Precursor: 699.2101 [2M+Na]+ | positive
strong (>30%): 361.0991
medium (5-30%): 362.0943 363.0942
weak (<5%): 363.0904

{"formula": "C16H19FN2O3S", "fragments": "361.0991 C16H19FN2NaO3S+", "instrument": "Bruker timsTOF Pro 2", "collision_energy": "40 eV", "ccs": "238.4"}
